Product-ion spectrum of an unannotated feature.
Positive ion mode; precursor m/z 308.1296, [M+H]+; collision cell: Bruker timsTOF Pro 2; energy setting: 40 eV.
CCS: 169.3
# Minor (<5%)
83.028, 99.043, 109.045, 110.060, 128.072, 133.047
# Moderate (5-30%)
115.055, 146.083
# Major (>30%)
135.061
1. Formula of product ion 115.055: C9H7+
2. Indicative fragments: 109.045 = fluorobenzyl
3. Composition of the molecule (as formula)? C16H18FNO4
4. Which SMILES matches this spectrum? O=C(C1CCc2cc(F)ccc21)N1CCC(O)(C(=O)O)CC1
